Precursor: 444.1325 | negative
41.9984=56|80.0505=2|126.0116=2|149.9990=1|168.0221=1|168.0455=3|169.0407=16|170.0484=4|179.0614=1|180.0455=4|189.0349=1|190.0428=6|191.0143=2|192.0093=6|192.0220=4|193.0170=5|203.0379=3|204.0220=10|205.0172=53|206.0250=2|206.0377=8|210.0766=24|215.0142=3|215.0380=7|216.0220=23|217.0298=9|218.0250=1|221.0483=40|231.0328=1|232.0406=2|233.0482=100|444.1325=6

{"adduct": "[M-H]-", "formula": "C22H24ClN3O5", "diagnostic_ions": "41.9984 = cyanate", "name": "7'-CHLORO-1-(3,4,5-TRIMETHOXYBENZOYL)-3',4'-DIHYDRO-1'H-SPIRO[PIPERIDINE-4,2'-QUINAZOLIN]-4'-ONE", "smiles": "COc1cc(C(=O)N2CCC3(CC2)NC(=O)c2ccc(Cl)cc2N3)cc(OC)c1OC", "instrument": "Orbitrap ID-X, MSn scans merged into one pseudo-MS2", "collision_energy": "stepped or merged NCE 20/30/40/60"}
